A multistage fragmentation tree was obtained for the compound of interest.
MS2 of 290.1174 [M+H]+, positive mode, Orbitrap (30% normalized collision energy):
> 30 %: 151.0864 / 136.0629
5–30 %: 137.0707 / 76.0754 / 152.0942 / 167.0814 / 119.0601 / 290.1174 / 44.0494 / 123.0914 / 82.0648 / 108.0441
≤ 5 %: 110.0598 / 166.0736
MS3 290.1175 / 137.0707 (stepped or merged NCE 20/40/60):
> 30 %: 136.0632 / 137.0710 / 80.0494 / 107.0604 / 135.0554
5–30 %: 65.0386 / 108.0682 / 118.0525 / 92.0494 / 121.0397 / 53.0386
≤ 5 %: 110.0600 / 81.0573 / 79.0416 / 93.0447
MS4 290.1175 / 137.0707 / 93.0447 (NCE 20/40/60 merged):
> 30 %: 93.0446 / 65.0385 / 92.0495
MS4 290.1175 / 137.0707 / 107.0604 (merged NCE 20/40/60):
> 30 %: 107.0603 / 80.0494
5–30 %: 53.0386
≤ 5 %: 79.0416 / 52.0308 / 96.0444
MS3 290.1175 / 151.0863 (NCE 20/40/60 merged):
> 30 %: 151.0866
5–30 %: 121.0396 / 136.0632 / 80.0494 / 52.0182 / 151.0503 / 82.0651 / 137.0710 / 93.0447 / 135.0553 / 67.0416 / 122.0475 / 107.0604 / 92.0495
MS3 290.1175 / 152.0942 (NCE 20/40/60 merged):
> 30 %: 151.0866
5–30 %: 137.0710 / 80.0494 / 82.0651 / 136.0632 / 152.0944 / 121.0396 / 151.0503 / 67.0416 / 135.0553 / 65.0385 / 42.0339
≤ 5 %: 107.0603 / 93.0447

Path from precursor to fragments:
C11H20N3O4S+, minus C4H11NO3S gives C7H9N2O+, minus C2H4O gives C5H5N2+
C11H20N3O4S+, minus C4H11NO3S gives C7H9N2O+, minus CH2O gives C6H7N2+
C11H20N3O4S+, minus C3H9NO3S gives C8H11N2O+
C11H20N3O4S+, minus C3H8NO3S gives C8H12N2O+
Q: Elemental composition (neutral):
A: C11H19N3O4S
Q: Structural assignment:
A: COc1cc(S(=O)(=O)NCC)c(NCCOC)cn1
